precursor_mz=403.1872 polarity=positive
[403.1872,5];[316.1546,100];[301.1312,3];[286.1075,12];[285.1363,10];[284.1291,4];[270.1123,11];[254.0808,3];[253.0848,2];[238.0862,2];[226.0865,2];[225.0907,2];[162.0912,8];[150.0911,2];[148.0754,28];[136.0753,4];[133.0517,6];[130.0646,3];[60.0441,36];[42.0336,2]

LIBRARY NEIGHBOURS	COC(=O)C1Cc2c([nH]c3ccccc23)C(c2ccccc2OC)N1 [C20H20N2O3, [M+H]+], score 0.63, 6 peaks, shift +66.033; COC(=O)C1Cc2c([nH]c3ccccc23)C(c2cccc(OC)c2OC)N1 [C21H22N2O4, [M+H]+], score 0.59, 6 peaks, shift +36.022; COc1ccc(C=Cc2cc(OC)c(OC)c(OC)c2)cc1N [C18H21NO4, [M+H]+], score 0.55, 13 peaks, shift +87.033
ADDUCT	[M+H]+
FORMULA	C21H26N2O6
FRAGMENTS	316.1546 C18H22NO4+; 148.0754 C9H10NO+; 60.0441 C2H6NO+
NEUTRAL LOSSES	C3H5NO2 (a serine residue) to 316.1546
RDBE	10
NAME	Ombrabulin
SMILES	COc1ccc(C=Cc2cc(OC)c(OC)c(OC)c2)cc1NC(=O)C(N)CO
INSTRUMENT	Orbitrap ID-X
COLLISION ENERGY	merged NCE 20/30/60
